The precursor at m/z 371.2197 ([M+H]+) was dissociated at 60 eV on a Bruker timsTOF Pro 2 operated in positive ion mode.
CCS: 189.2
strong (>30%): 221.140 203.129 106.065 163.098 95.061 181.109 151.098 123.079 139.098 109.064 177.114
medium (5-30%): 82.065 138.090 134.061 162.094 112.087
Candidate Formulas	C13H32Cl2N8 (-0.7 ppm), C21H29F3O2 (+1.2 ppm), C19H26N6O2 (+1.9 ppm), C15H31FN2O7 (+2.4 ppm), C21H35ClOS (+7.3 ppm); 50 CHNOPSFCl formulas within 10 ppm
Formula	C19H26N6O2
Fragments	221.140 C11H17N4O+, 203.129 C11H15N4+, 181.109 C8H13N4O+, 163.098 C8H11N4+, 151.098 C7H11N4+, 139.098 C6H11N4+, 106.065 C7H8N+, 95.061 C5H7N2+
Rdbe	10
Smiles	CN(C)c1cc(N2CC(O)CC2CNC(=O)CCc2ccncc2)ncn1
